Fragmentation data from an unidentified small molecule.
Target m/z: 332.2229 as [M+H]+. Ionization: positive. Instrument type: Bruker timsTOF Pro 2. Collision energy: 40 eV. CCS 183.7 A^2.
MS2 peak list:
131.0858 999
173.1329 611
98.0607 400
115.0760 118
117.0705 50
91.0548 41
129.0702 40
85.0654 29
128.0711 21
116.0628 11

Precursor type [M+H]+; M(neutral) = 332.2229 - 1.0073 = 331.2156 Da.
Candidate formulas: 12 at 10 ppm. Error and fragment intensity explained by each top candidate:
C20H29NO3 +2.7 ppm, 100%
C18H26FN5 -4.8 ppm, 76%
C14H30N5O2P +5.8 ppm, 27%
The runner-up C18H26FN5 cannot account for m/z 115.0760, which C20H29NO3 explains as C6H11O2+.
The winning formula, C20H29NO3, shows a +2.7 ppm deviation and RDBE 7.
Which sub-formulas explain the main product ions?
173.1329 C13H17+, loss of C7H13NO3
131.0858 C10H11+, loss of C10H19NO3
129.0702 C10H9+, loss of C10H21NO3
117.0705 C9H9+, loss of C11H21NO3
115.0760 C6H11O2+, loss of C14H19NO
98.0607 C5H8NO+, loss of C15H22O2
91.0548 C7H7+, loss of C13H23NO3; benzyl/tropylium
Putative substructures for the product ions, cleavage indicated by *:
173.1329 *C1CCCc2ccc(C(C)C)cc21
129.0702 *c1ccc2c(c1)C(*)CCC2
117.0705 *c1ccc(C(C)C)cc1*
115.0760 *C1(OC)CCOCC1
Result: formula C20H29NO3, SMILES COC1(C(=O)NC2CCCc3ccc(C(C)C)cc32)CCOCC1
